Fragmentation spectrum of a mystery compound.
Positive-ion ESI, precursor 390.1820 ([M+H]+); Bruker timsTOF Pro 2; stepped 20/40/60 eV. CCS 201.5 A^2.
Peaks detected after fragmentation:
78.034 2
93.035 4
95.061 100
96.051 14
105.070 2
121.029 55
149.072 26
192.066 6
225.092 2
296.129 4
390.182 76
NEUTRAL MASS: 389.1739
PRECURSOR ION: C23H24N3O3+
FORMULA: C23H23N3O3
SMILES: CC(Oc1ccc(C(=O)NCCC(=O)Nc2ccncc2)cc1)c1ccccc1
